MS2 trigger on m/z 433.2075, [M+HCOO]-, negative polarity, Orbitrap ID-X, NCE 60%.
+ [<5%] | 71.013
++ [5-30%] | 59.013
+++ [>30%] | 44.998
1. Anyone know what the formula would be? C19H32O8
2. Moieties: ketone, alcohol, glycoside
3. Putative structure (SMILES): CC(=O)C=CC1(O)C(C)CC(OC2OC(CO)C(O)C(O)C2O)CC1(C)C
